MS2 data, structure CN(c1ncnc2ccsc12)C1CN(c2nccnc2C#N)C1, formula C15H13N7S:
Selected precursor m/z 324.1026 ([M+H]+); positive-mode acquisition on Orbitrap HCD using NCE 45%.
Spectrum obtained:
Peak m/z | 94.0400 | 131.0353 | 151.0325 | 159.0667 | 166.0436 | 190.0435 | 192.0591
Intensity | 3 | 4 | 100 | 21 | 8 | 5 | 55
assignment | C4H4N3+ | C6H3N4+ | - | C8H7N4+ | C7H8N3S+ | C9H8N3S+ | C9H10N3S+
